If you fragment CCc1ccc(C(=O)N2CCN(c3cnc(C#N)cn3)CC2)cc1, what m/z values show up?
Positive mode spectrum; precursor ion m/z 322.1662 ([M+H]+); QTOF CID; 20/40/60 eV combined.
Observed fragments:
77.0395 8 C6H5+
79.0552 12 C6H7+
103.0550 10 C8H7+
105.0706 22 C8H9+
133.0653 100 C9H9O+
